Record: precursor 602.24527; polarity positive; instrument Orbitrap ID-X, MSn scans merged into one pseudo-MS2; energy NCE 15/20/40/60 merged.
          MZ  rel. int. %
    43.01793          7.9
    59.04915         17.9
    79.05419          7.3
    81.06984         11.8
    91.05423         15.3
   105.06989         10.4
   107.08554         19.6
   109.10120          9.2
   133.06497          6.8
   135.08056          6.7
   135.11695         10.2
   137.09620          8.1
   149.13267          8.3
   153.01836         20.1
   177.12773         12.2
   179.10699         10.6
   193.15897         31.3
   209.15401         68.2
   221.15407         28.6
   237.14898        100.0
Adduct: [M+NH4]+
Identify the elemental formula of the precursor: C27H40NO14+
Identify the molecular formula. C27H36O14
Which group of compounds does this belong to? Benzene and substituted derivatives / Benzoic acids and derivatives
Substructures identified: ester; ketone; phenol; alcohol; glycoside; benzene ring
Resolved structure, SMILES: CC(C)(O)C=C1C(=O)C(C)(C)C(=O)C(C)(C)C1(O)OC1OC(COC(=O)c2cc(O)c(O)c(O)c2)C(O)C(O)C1O
